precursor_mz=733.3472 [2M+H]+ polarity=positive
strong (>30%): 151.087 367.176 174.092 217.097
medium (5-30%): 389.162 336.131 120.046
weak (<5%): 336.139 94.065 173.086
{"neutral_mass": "366.1692", "formula": "C20H22N4O3", "precursor_ion": "C40H45N8O6+", "smiles": "CNC(=O)c1ccc(NC(=O)NCCc2c[nH]c3ccc(OC)cc23)cc1", "name": "4-({[2-(5-methoxy-1H-indol-3-yl)ethyl]carbamoyl}amino)-N-methylbenzamide", "instrument": "Bruker timsTOF Pro 2", "collision_energy": "20/40/60 eV combined", "ccs": "258.2"}
